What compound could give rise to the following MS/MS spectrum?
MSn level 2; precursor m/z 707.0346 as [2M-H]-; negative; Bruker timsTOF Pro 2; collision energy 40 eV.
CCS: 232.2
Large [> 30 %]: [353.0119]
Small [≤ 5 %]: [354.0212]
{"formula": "C11H10N6O4S2", "smiles": "NS(=O)(=O)c1cccc(S(=O)(=O)Nc2nc3ncccn3n2)c1"}
